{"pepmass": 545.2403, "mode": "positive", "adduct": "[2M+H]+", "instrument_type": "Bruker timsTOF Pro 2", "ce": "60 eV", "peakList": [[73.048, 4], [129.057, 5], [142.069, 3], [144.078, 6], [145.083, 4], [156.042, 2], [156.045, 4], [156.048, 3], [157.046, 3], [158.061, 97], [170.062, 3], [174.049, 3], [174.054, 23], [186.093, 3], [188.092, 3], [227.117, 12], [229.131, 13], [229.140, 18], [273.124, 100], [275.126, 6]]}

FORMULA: C15H16N2O3
SMILES: CCCN(CC(=O)O)C(=O)c1cccc2ccncc12
NAME: 2-[1-(isoquinolin-8-yl)-N-propylformamido]acetic acid
